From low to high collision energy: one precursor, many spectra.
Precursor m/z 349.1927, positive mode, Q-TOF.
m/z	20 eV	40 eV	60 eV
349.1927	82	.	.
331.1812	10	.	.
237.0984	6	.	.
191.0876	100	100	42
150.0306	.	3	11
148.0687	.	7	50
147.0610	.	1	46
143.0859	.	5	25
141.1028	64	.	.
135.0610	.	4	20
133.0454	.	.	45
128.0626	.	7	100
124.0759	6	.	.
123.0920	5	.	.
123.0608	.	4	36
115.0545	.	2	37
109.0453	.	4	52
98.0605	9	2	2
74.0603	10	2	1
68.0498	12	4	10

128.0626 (C10H8+) becomes the base peak at high energy, while 191.0876 (C12H12FO+) holds that role at low energy.
How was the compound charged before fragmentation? [M+H]+
Top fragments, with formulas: 191.0876 C12H12FO+, 148.0687 C10H9F+, 147.0610 C10H8F+, 143.0859 C11H11+, 141.1028 C7H13N2O+, 128.0626 C10H8+, 109.0453 C7H6F+, 74.0603 C3H8NO+
State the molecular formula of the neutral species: C19H25FN2O3
Elucidated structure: C(=O)(CC1CN(C(=O)c2ccc(F)c(CC=C(C)C)c2)CC1O)NC
